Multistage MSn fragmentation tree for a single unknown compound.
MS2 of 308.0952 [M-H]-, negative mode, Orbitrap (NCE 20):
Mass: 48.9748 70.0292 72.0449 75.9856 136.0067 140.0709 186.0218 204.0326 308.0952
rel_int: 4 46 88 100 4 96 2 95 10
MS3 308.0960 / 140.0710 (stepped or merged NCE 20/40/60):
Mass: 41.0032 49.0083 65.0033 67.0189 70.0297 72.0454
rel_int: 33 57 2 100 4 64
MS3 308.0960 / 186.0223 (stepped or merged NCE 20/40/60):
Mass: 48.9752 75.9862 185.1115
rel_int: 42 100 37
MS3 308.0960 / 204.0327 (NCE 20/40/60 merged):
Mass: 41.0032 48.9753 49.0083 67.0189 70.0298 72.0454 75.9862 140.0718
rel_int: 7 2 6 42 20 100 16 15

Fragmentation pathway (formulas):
C15H18NO4S-, minus C8H8O2S gives C7H10NO2-
C15H18NO4S-, minus C8H10O gives C7H8NO3S-
C15H18NO4S-, minus C8H8 gives C7H10NO4S-
So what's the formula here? C15H19NO4S
SMILES: CC(O)(CNS(=O)(=O)CCc1ccccc1)c1ccco1
